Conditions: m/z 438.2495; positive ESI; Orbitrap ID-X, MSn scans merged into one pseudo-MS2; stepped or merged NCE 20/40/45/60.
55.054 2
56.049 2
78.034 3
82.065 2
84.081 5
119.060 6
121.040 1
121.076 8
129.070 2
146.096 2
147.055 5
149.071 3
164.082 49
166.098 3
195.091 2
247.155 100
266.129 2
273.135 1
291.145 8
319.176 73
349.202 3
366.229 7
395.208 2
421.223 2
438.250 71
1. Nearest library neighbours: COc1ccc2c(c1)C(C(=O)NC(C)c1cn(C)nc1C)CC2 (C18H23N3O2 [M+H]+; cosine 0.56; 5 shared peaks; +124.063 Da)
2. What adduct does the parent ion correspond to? [M+H]+
3. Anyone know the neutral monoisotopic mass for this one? 437.2427
4. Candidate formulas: C20H35F3N3O2P (+0.7 ppm), C24H31N5O3 (-1.1 ppm), C19H34F3N5OS (-3.2 ppm); 36 CHNOPSFCl formulas within 5 ppm
5. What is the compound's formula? C24H31N5O3
6. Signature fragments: 84.081 = tetrahydropyridinium (piperidine type)
7. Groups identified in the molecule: amide, secondary amine, carbamate, benzene ring, pyridine, piperidine, piperazine
8. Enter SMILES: CCOC(=O)N1CCC(NC(=O)c2ccnc(N3CCNC(c4ccccc4)C3)c2)CC1
9. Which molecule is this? ETHYL 4-[2-(3-PHENYLPIPERAZIN-1-YL)PYRIDINE-4-AMIDO]PIPERIDINE-1-CARBOXYLATE
